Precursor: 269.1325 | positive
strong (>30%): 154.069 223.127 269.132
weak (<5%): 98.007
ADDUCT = [M+H]+
FORMULA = C13H20N2O2S
PRECURSOR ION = C13H21N2O2S+
FRAGMENTS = 223.127 C12H19N2S+, 154.069 C8H12NS+, 98.007 C4H4NS+
GROUPS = carboxylic acid, tertiary amine, pyrrolidine, thiazole
NAME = (2R)-1-[(2-tert-butyl-1,3-thiazol-4-yl)methyl]pyrrolidine-2-carboxylic acid
SMILES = CC(C)(C)c1nc(CN2CCCC2C(=O)O)cs1
INSTRUMENT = Bruker timsTOF Pro 2
COLLISION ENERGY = 20 eV
CCS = 159.2
